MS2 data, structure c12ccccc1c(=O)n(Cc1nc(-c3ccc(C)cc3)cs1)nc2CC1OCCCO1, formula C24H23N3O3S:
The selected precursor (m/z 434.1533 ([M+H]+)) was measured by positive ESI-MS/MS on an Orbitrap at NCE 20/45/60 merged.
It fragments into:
59.049 6 [C3H7O+], 87.044 48 [C4H7O2+], 146.060 5, 147.026 3, 148.034 88, 161.042 3, 188.053 100 [C11H10NS+], 201.066 2 [C11H9N2O2+], 376.112 4 [C21H18N3O2S+], 434.153 38 [C24H24N3O3S+]
